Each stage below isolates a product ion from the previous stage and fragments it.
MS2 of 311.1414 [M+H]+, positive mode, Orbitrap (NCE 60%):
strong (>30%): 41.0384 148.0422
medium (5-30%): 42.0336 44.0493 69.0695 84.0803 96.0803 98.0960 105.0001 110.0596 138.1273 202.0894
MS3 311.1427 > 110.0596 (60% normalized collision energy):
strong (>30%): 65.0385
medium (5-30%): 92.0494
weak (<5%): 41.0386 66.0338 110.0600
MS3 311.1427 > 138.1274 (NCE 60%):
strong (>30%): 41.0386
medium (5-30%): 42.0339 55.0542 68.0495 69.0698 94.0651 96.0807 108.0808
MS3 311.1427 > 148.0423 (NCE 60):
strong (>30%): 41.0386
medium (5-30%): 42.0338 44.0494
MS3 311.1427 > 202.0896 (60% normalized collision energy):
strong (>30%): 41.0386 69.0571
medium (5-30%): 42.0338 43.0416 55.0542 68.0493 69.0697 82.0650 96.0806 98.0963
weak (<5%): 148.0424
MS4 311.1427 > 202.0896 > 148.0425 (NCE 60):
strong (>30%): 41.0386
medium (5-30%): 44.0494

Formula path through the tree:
C15H23N2O3S+ -(C9H15NO2S)-> C6H8NO+
C15H23N2O3S+ -(C6H7NO3S)-> C9H16N+
C15H23N2O3S+ -(C10H13NO)-> C5H10NO2S+
C15H23N2O3S+ -(C6H7NO)-> C9H16NO2S+ -(C4H6)-> C5H10NO2S+
1. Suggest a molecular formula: C15H22N2O3S
2. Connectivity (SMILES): Cc1cccc(OCC2CCCN(S(=O)(=O)C3CC3)C2)n1
